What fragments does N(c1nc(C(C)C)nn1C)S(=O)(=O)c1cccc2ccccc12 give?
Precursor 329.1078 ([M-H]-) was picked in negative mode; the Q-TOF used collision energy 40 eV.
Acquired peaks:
+++ (> 30 %): [127.0556 / 138.0915 / 139.0989 / 143.0504 / 167.0616 / 249.1145 / 265.1462 / 313.0756 / 329.1073]
++ (5–30 %): [137.0828 / 191.0170]
Ion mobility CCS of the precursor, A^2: 175.9
